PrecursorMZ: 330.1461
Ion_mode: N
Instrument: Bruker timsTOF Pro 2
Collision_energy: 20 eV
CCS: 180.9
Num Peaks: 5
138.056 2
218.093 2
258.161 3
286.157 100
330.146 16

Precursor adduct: [M-H]-. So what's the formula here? C17H21N3O4. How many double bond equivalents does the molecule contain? 9. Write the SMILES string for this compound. CCc1oc(C(=O)N2CCCC2c2cnn(C)c2C)cc1C(=O)O.
